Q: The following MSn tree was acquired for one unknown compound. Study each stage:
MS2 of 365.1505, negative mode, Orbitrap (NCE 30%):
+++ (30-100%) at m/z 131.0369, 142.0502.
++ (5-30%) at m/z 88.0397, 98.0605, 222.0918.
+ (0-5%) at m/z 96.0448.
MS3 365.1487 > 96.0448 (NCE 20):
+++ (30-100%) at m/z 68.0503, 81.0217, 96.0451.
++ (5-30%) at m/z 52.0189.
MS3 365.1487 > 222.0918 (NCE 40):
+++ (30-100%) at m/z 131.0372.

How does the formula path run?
C21H21N2O4- -(C16H15NO3)-> C5H6NO-
C21H21N2O4- -(C6H9NO3)-> C15H12NO-
{"adduct": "[M-H]-", "formula": "C21H22N2O4", "class": "Amino acids, peptides, and analogues", "smiles": "CC(NC(=O)CCn1ccc2ccc(OCc3ccccc3)cc21)C(=O)O"}
